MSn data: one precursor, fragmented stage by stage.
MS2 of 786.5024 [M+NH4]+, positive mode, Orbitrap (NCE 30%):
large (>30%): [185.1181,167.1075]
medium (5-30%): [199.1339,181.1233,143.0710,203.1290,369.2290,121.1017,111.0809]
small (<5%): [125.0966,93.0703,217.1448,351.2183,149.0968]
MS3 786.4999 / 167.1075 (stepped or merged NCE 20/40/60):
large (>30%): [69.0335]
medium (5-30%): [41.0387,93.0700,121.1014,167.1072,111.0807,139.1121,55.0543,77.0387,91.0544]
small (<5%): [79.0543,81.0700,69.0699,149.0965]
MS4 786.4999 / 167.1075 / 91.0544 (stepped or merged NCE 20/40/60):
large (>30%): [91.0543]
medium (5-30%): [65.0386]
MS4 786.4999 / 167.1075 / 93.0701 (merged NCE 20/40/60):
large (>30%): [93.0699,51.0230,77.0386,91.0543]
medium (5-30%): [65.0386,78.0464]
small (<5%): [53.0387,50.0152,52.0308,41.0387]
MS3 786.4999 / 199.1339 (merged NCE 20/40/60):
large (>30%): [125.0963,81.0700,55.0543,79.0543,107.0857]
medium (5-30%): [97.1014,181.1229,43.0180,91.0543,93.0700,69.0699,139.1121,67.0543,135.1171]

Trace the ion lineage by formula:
C41H72NO13+, minus C31H57NO11 gives C10H15O2+, minus C3H8O2 gives C7H7+
C41H72NO13+, minus C31H57NO11 gives C10H15O2+, minus C3H6O2 gives C7H9+
C41H72NO13+, minus C30H53NO10 gives C11H19O3+
Formula	C41H68O13
Class	Tetracarboxylic acids and derivatives
Smiles	CCC(O)CC1CCC(C(C)C(=O)OC(C)CC2CCC(C(C)C(=O)OC(C)CC3CCC(C(C)C(=O)OC(C)CC4CCC(C(C)C(=O)O)O4)O3)O2)O1
